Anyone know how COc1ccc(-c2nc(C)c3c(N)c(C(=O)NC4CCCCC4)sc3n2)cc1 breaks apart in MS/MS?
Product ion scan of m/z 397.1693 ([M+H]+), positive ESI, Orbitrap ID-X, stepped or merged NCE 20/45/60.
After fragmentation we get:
mz <- c(93.0445, 95.9900, 134.0598, 137.0166, 165.0116, 255.0466, 270.0696, 298.0647, 397.1692)
height <- c(3, 6, 5, 13, 5, 4, 75, 100, 84)
ion <- c(NA, NA, NA, NA, NA, NA, "C14H12N3OS+", "C15H12N3O2S+", "C21H25N4O2S+")
